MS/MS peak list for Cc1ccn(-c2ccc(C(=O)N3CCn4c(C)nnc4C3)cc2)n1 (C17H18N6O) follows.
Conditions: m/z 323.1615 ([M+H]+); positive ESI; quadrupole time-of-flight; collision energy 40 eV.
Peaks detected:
strong (>30%): 185.0716
medium (5-30%): 157.0764 130.0658 116.0498
weak (<5%): 323.1613 156.0681 128.0621
